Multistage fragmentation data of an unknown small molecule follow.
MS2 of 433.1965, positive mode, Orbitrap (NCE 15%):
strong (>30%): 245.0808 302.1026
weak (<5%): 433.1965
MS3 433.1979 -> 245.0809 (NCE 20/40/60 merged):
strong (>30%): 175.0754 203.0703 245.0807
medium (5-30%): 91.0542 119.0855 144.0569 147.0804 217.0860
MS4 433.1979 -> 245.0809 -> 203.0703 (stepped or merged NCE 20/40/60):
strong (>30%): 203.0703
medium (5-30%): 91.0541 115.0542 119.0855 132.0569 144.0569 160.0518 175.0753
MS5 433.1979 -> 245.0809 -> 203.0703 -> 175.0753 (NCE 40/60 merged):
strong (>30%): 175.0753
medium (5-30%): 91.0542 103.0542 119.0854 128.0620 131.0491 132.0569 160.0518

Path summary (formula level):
C22H29N2O7+ -(C8H16N2O3)-> C14H13O4+ -(C2H2O)-> C12H11O3+ -(CO)-> C11H11O2+
- How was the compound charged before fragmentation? [M+H]+
- Which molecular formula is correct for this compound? C22H28N2O7
- Assigned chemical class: Organic acids and derivatives / Carboxylic acids and derivatives
- Proposed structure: C(=O)(CCc1c(C)c2ccc(O)c(C)c2oc1=O)NCC(=O)NC(CC(C)C)C(=O)O
- Known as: EiM07-28458
